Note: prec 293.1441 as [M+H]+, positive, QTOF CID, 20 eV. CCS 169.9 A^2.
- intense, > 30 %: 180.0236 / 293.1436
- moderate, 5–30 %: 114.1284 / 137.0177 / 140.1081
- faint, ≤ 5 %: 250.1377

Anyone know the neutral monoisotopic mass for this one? 292.1358
Formulas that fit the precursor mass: C14H20N4OS (+3.6 ppm), C8H20ClF3N6 (-7.5 ppm), C11H24N4OS2 (-8.0 ppm); 24 CHNOPSFCl formulas within 10 ppm
What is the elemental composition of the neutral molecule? C14H20N4OS
Looking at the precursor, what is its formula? C14H21N4OS+
Exercise: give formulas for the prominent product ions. 180.0236 C7H6N3OS+, 137.0177 C6H5N2S+, 114.1284 C7H16N+
Any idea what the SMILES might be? O=C(NCc1cn2ccsc2n1)N1CCCCCCC1
